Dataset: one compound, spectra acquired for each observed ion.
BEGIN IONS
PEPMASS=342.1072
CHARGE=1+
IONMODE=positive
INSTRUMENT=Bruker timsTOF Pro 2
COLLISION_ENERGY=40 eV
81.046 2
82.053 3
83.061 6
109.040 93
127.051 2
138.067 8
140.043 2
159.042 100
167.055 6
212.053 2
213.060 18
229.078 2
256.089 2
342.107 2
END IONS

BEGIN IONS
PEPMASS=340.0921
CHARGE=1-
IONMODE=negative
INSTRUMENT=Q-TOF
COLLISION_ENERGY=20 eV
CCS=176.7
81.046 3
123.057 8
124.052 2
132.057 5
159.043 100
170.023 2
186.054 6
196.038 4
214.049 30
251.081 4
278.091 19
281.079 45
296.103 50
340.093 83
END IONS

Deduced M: 341.0999 from 342.1072 as [M+H]+; 341.0994 from 340.0921 as [M-H]-.
FORMULA: C15H14F3N3O3
FRAGMENTS: from the [M+H]+ precursor, 167.055 C9H7F2N+, 159.042 C8H6F3+, 138.067 C6H8N3O+, 109.040 C5H5N2O+, 83.061 C4H7N2+
SMILES: Cn1nccc1C(=O)N(CC(=O)O)Cc1ccc(C(F)(F)F)cc1
